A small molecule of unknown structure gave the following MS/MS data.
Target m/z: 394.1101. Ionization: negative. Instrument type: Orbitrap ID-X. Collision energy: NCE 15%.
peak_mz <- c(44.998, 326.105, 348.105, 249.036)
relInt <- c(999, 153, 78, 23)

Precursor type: [M+HCOO]-. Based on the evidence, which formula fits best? C18H17F2NO4. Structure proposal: O=C(c1cc(F)c(Oc2ccccc2)c(F)c1)N1CC(O)CC1CO.
